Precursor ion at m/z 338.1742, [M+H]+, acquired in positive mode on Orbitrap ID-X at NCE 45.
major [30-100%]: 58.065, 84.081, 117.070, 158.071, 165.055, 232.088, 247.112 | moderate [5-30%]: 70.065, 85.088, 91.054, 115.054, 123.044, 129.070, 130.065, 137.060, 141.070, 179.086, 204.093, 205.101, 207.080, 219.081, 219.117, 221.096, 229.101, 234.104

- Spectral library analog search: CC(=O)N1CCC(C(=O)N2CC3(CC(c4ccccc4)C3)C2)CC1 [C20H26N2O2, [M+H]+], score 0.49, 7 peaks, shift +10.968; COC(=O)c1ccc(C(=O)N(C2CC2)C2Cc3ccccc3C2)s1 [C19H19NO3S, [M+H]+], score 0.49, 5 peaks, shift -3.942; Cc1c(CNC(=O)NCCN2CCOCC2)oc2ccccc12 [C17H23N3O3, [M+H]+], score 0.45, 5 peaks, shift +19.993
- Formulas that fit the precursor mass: C9H23F4N7S (-0.8 ppm), C16H23F4NO2 (+1.3 ppm), C21H23NO3 (-2.6 ppm), C13H25ClFN5O2 (-3.4 ppm), C19H22F3NO (+4.7 ppm); 21 CHNOPSFCl formulas within 5 ppm
- Empirical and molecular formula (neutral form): C21H23NO3
- Degree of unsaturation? 11
- Which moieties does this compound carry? carboxylic acid, tertiary amine, benzene ring
- Structure, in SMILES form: C1(=CCCN(C)C)c2ccccc2COc2ccc(CC(=O)O)cc21
- What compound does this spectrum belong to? Olopatadine
